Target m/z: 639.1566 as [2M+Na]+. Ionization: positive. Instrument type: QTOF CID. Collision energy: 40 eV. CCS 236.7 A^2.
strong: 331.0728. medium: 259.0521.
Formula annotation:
C14H16N2O4S
Rings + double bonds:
8
